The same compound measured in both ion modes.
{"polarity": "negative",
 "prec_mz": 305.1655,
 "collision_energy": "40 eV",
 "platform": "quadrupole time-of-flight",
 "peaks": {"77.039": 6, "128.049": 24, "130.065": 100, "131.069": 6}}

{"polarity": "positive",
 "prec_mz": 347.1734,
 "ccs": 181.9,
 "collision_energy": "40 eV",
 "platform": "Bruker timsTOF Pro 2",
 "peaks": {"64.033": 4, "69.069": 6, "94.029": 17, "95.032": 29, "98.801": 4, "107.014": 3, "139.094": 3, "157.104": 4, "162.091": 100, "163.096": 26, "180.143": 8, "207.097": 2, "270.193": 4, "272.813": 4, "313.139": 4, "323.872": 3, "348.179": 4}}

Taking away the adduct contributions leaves 324.1833 from 305.1655 as [M-H-H2O]-, 324.1842 from 347.1734 as [M+Na]+.
Question: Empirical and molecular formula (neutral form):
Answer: C20H24N2O2
Question: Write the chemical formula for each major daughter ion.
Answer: from the [M+Na]+ precursor, 162.091 C10H12NO+
Question: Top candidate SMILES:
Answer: Cc1cc(C)cc(CCNC(=O)NC2c3ccccc3CC2O)c1
